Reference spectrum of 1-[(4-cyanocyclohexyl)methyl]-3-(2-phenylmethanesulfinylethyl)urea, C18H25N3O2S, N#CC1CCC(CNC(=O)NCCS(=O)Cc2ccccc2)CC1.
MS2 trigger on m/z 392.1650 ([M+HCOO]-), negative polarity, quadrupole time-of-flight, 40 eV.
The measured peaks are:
#	m/z	RelativeIntensity	ion
1	121.0109	11	C7H5S-
2	123.0273	2	C7H7S-
3	162.1044	4	C9H12N3-
4	163.0879	22	C9H11N2O-
5	164.0535	8	C9H10NS-
6	164.0818	2	C8H10N3O-
7	180.1138	100	C9H14N3O-
8	192.1148	34	C10H14N3O-
9	193.0795	5	C10H13N2S-
10	204.1157	7
11	236.0885	3	C11H14N3OS-
12	255.1084	3
